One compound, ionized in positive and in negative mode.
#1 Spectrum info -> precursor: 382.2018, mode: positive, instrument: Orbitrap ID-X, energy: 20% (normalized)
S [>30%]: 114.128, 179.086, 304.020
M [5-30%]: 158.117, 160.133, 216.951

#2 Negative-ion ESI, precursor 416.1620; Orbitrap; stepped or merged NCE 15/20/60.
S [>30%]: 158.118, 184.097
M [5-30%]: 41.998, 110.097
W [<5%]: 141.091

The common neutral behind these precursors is 381.1945 from 382.2018 as [M+H]+, 381.1926 from 416.1620 as [M+Cl]-.
1. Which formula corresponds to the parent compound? C23H27NO4
2. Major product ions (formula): from the [M+H]+ precursor, 179.086 C14H11+; 160.133 C8H18NO2+; 158.117 C8H16NO2+; 114.128 C7H16N+
3. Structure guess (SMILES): CCCCCCC(NC(=O)OCC1c2ccccc2-c2ccccc21)C(=O)O
